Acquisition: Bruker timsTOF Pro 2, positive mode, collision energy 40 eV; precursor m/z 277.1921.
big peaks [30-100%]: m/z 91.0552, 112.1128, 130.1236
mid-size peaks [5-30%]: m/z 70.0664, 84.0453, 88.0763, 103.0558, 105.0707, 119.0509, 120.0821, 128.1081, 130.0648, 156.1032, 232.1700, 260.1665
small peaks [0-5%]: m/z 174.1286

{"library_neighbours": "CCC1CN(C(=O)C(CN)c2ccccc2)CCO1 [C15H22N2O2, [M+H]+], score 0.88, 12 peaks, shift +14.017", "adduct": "[M+H]+", "formula": "C16H24N2O2", "precursor_ion": "C16H25N2O2+", "smiles": "CCC1CN(C(=O)C(CN)c2ccccc2)CC(C)O1"}
